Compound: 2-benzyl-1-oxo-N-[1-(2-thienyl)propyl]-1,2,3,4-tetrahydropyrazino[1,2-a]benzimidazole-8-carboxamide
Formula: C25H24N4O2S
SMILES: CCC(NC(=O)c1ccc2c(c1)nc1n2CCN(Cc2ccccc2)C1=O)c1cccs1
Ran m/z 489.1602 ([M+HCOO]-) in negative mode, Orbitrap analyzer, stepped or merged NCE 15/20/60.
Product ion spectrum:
**S (30-100%)** 44.9976
**M (5-30%)** 82.9953,443.1529 [C25H23N4O2S-]
